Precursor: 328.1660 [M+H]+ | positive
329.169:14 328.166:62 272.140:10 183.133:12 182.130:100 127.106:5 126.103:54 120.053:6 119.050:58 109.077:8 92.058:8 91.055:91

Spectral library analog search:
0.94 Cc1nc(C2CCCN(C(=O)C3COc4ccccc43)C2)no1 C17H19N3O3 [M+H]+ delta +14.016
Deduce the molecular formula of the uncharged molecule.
C18H21N3O3
Peak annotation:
182.130 C9H16N3O+; 119.050 C8H7O+; 91.055 C7H7+
What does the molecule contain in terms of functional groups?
amide; benzene ring; piperidine
State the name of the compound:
1-(2,3-dihydro-1-benzofuran-3-carbonyl)-3-(5-ethyl-1,2,4-oxadiazol-3-yl)piperidine
Give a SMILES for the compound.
CCc1nc(C2CCCN(C(=O)C3COc4ccccc43)C2)no1
Instrument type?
Bruker timsTOF Pro 2
Collision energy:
20/40/60 eV combined
Collision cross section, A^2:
172.9
